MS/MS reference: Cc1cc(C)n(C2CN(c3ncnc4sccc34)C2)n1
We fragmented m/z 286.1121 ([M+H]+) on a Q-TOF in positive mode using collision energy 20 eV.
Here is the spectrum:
strong (>30%): 190.0440 [C9H8N3S+] 286.1126 [C14H16N5S+]
medium (5-30%): 135.0923 [C8H11N2+] 192.0409
weak (<5%): 172.0764
CCS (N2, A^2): 167.4
